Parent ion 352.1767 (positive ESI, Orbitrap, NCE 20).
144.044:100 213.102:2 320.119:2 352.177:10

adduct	[M+H]+
formula	C19H21N5O2
fragments	144.044 C9H6NO+
smiles	C1C(Oc2cncc(N(C)C)n2)CCN1C(=O)c1ccc2[nH]ccc2c1
